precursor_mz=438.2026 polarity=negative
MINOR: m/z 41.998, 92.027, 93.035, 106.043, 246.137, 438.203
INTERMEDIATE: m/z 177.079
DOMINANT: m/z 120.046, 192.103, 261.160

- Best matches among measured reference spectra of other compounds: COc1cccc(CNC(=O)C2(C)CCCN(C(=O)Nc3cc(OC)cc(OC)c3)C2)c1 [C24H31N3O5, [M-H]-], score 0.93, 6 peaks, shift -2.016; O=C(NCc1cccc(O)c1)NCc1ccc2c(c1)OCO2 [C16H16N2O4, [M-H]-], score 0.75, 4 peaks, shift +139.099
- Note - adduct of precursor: [M-H]-
- Which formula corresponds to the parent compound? C24H29N3O5
- Top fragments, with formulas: 261.160 C15H21N2O2-, 192.103 C11H14NO2-, 177.079 C10H11NO2-, 120.046 C7H6NO-, 106.043 C7H6O-, 41.998 CNO-
- Lost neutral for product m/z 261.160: C9H7NO3
- Peaks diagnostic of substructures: 41.998 = cyanate
- Please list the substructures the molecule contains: amide; methoxy; urea; benzene ring; piperidine
- Any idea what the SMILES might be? COc1cccc(CNC(=O)C2(C)CCCN(C(=O)Nc3ccc4c(c3)OCCO4)C2)c1
- Library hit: N1-(2,3-DIHYDRO-1,4-BENZODIOXIN-6-YL)-N3-[(3-METHOXYPHENYL)METHYL]-3-METHYLPIPERIDINE-1,3-DICARBOXAMIDE
- MS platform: Orbitrap ID-X, MSn scans merged into one pseudo-MS2
- Which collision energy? merged NCE 20/30/40/60
